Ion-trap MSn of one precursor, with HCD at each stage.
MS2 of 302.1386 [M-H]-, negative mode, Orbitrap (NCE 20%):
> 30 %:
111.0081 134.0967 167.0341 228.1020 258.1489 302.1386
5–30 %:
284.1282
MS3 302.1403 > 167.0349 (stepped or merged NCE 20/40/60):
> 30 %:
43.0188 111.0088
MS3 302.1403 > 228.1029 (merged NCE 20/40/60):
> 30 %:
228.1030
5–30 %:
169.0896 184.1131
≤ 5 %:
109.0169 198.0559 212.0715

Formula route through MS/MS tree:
C17H20NO4- -(C9H13N)-> C8H7O4-
C17H20NO4- -(C3H6O2)-> C14H14NO2-
{"formula": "C17H21NO4", "smiles": "CCc1cccc(C)c1NC(=O)C1C2CCC(O2)C1C(=O)O"}
